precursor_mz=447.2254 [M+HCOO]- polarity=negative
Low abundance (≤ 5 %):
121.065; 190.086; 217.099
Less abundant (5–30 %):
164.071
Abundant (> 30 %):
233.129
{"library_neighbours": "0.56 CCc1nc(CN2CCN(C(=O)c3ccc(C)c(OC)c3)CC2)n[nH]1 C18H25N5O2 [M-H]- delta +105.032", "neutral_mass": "402.2267", "formula": "C21H30N4O4", "precursor_ion": "C22H31N4O6-", "groups": "amide; lactam; methoxy; urea; benzene ring; piperazine", "smiles": "CCCN1CC(NC(=O)N2CCN(C(=O)c3ccc(C)c(OC)c3)CC2)CC1=O", "name": "4-(3-methoxy-4-methylbenzoyl)-N-(5-oxo-1-propylpyrrolidin-3-yl)piperazine-1-carboxamide", "instrument": "Bruker timsTOF Pro 2", "collision_energy": "40 eV", "ccs": "216.3"}
